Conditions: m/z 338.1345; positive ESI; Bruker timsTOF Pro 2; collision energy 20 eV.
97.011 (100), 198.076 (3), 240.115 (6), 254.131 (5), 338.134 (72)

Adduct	[M+H]+
Formula	C16H20FN3O2S
Fragments	254.131 C12H17FN3O2+, 240.115 C11H15FN3O2+
Smiles	Cc1cc(C(=O)N(C)CC2CC(F)CN2Cc2cccs2)on1
